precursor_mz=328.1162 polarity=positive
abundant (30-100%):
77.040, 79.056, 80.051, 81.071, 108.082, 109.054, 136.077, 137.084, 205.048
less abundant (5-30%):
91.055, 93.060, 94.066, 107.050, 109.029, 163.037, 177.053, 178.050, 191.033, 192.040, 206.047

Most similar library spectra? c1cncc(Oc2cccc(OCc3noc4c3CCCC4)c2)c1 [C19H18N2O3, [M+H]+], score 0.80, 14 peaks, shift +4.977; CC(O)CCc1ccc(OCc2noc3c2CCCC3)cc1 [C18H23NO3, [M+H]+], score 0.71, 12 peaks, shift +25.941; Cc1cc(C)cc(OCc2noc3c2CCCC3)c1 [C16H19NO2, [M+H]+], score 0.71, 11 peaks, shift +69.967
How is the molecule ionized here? [M+H]+
Which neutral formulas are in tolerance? C13H17F4NO4 (-1.4 ppm), C16H16F3NO3 (+2.1 ppm), C16H19F2NO2S (-4.7 ppm); 54 CHNOPSFCl formulas within 10 ppm
Anyone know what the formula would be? C16H16F3NO3
Note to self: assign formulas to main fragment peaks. 205.048 C9H8F3O2+, 192.040 C8H7F3O2+, 191.033 C8H6F3O2+, 177.053 C8H8F3O+, 81.071 C6H9+
Double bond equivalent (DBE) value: 8
Which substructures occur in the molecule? benzene ring, trifluoromethyl
Proper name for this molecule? 3-{[4-(2,2,2-trifluoroethoxy)phenoxy]methyl}-4,5,6,7-tetrahydro-1,2-benzoxazole
Predicted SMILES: FC(F)(F)COc1ccc(OCc2noc3c2CCCC3)cc1
Instrument: Bruker timsTOF Pro 2
Energy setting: 40 eV
CCS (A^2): 180.0
